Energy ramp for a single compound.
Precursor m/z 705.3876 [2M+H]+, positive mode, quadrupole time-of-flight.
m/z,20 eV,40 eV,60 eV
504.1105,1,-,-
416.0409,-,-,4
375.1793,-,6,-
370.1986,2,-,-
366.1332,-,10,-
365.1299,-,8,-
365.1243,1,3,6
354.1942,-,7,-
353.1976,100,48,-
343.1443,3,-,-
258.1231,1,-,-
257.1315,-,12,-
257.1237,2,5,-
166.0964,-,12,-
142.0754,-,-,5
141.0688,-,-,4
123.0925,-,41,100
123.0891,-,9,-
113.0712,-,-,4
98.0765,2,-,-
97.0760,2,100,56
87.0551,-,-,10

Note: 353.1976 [C20H25N4O2+] is the top peak at low CE, replaced by 123.0925 [C7H11N2+] once the energy is high.
Q: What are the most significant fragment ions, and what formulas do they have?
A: 353.1976 C20H25N4O2+; 166.0964 C8H12N3O+; 123.0925 C7H11N2+; 97.0760 C5H9N2+
Q: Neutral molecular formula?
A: C20H24N4O2
Q: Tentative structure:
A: c1ccc2cc(OCCNC(=O)NC(C)c3cnn(C)c3C)ccc2c1
